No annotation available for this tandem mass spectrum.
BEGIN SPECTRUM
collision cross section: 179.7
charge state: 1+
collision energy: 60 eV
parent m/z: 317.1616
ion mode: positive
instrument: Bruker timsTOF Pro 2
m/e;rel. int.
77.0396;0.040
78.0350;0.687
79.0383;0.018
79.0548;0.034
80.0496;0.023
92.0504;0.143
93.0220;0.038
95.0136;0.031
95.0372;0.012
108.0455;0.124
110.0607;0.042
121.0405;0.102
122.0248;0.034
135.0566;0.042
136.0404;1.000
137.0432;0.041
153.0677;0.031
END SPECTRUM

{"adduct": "[M+H]+", "formula": "C16H20N4O3", "smiles": "COc1ccncc1C(=O)NC1CC(Cn2ccnc2)CC1O"}
